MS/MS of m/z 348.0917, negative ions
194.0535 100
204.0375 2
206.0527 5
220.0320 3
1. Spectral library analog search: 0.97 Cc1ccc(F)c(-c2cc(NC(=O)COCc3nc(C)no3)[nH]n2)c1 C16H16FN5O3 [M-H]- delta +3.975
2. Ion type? [M-H]-
3. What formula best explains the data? C15H13F2N5O3
4. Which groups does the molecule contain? amide; benzene ring; pyrazole; aryl fluoride
5. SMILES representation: Cc1noc(COCC(=O)Nc2cc(-c3cccc(F)c3F)n[nH]2)n1
6. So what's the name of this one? N-[3-(2,3-difluorophenyl)-1H-pyrazol-5-yl]-2-[(3-methyl-1,2,4-oxadiazol-5-yl)methoxy]acetamide
7. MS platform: Bruker timsTOF Pro 2
8. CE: 40 eV
9. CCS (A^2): 196.4
